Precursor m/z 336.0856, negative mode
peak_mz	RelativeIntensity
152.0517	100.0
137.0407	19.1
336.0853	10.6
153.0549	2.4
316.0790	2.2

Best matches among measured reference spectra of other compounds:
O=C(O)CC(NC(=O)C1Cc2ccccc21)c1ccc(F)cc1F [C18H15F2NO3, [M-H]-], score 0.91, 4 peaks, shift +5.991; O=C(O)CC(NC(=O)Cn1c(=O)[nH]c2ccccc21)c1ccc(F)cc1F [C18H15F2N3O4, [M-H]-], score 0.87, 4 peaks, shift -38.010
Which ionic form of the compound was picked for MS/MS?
[M-H]-
Possible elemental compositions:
C17H14F3NO3 (+0.9 ppm), C13H24NO3PS2 (-1.9 ppm), C11H16FN3O8 (+2.2 ppm), C9H18F3N3O5S (+2.8 ppm), C20H19NS2 (-8.9 ppm); 82 CHNOPSFCl formulas within 10 ppm
Which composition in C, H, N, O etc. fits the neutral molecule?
C17H14F3NO3
Which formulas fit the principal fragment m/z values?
152.0517 C8H7FNO-; 137.0407 C8H6FO-
What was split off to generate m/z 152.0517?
C9H6F2O2
Which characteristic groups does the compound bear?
carboxylic acid, amide, benzene ring, aryl fluoride
Candidate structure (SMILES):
N(C(=O)c1cccc(F)c1C)C(CC(=O)O)c1ccc(F)cc1F
Which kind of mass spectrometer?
Bruker timsTOF Pro 2
Collision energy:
20 eV
CCS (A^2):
177.4
